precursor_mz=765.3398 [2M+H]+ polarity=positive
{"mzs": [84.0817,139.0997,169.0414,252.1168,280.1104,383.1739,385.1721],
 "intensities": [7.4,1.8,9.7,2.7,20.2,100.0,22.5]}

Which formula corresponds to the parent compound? C19H27ClN2O4
Main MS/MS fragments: 383.1739 C19H28ClN2O4+; 280.1104 C15H19ClNO2+; 169.0414 C9H10ClO+; 84.0817 C5H10N+
Identify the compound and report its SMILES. CCN(CC(=O)O)C1CCN(C(=O)C(C)Oc2cc(C)ccc2Cl)CC1
Instrument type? Bruker timsTOF Pro 2
CE: 20/40/60 eV combined
CCS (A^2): 265.2
